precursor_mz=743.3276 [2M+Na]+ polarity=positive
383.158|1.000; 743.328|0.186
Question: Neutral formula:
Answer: C19H24N2O5
Question: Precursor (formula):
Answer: C38H48N4NaO10+
Question: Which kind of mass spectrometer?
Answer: Bruker timsTOF Pro 2
Question: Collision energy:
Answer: 20 eV
Question: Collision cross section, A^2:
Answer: 261.8
